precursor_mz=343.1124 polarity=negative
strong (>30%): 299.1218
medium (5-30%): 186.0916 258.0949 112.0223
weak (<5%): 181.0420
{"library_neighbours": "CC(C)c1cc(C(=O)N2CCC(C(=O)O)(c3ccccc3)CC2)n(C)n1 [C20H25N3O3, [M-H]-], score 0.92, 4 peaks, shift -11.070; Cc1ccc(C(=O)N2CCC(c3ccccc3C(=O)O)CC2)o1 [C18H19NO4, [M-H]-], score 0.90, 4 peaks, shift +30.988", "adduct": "[M-H]-", "neutral_mass": "344.1195", "formula": "C18H20N2O3S", "fragments": "299.1218 C17H19N2OS-, 186.0916 C12H12NO-, 112.0223 C5H6NS-", "groups": "carboxylic acid, amide, benzene ring, piperidine, thiazole", "name": "1-(2,4-dimethyl-1,3-thiazole-5-carbonyl)-4-phenylpiperidine-4-carboxylic acid", "smiles": "Cc1nc(C)c(C(=O)N2CCC(C(=O)O)(c3ccccc3)CC2)s1", "instrument": "Bruker timsTOF Pro 2", "collision_energy": "20 eV", "ccs": "200.7"}
